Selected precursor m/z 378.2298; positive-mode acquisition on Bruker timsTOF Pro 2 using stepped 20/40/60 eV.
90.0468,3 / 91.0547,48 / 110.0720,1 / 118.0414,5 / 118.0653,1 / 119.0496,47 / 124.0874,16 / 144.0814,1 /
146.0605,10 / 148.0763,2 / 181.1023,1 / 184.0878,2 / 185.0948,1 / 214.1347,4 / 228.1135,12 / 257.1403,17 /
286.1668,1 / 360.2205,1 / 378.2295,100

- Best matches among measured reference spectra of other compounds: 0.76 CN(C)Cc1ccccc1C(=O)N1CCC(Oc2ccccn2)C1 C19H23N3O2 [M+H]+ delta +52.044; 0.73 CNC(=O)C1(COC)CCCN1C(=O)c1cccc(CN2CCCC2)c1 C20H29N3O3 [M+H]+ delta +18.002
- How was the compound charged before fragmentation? [M+H]+
- Possible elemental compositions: C10H30F2N9O2P (-0.8 ppm), C21H32ClN3O (-2.3 ppm), C22H27N5O (+2.6 ppm), C18H32FNO6 (+3.1 ppm), C17H33FN3O3P (-4.9 ppm); 31 CHNOPSFCl formulas within 10 ppm
- Elemental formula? C22H27N5O
- Main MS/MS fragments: 257.1403 C14H17N4O+; 228.1135 C13H14N3O+; 124.0874 C6H10N3+; 119.0496 C8H7O+; 91.0547 C7H7+
- Functional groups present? amide; tertiary amine; benzene ring
- Tentative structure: CC(CNC(=O)c1cccc(CN(C)Cc2ccccc2)c1)c1nncn1C
- Identified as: 3-{[benzyl(methyl)amino]methyl}-N-[2-(4-methyl-4H-1,2,4-triazol-3-yl)propyl]benzamide
